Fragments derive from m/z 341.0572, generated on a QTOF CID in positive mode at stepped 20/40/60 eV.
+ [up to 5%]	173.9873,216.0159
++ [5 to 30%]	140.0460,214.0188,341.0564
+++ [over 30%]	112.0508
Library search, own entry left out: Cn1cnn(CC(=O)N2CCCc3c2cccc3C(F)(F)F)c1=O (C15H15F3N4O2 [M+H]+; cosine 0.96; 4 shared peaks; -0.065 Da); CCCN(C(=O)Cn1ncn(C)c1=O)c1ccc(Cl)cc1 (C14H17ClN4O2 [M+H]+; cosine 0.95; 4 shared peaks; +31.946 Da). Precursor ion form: [M+H]+. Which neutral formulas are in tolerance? C14H14Cl2N4O2 (+1.6 ppm), C9H13FN4O7S (+3.0 ppm), C10H14F2N4O3S2 (+7.0 ppm); 126 CHNOPSFCl formulas within 10 ppm. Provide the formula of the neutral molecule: C14H14Cl2N4O2. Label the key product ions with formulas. 214.0188 C10H10Cl2N+, 140.0460 C5H6N3O2+, 112.0508 C4H6N3O+. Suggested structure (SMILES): Cn1cnn(CC(=O)N2CCCc3ccc(Cl)c(Cl)c32)c1=O.
